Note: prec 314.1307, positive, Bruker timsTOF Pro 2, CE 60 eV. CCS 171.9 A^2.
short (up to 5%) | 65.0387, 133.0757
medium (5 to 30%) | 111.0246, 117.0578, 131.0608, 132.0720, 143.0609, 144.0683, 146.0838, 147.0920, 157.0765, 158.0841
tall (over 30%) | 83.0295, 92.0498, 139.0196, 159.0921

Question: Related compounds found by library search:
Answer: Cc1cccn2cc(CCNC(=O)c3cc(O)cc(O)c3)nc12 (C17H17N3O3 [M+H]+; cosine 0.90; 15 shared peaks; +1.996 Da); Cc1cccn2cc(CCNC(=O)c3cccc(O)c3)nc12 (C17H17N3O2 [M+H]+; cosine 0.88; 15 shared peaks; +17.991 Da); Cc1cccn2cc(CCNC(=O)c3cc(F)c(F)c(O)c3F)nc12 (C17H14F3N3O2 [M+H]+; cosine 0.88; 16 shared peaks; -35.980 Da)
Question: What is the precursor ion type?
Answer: [M+H]+
Question: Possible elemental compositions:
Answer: C10H16FN9S (+0.3 ppm), C17H16FN3O2 (+2.5 ppm), C12H19N5O3S (+8.2 ppm), C14H20FN3O2S (-8.3 ppm); 36 CHNOPSFCl formulas within 10 ppm
Question: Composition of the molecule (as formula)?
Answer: C17H16FN3O2
Question: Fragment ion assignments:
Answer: 159.0921 C10H11N2+; 139.0196 C7H4FO2+; 111.0246 C6H4FO+; 92.0498 C6H6N+; 83.0295 C5H4F+
Question: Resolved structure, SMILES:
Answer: c1cc(C(=O)NCCc2cn3cccc(C)c3n2)c(F)cc1O
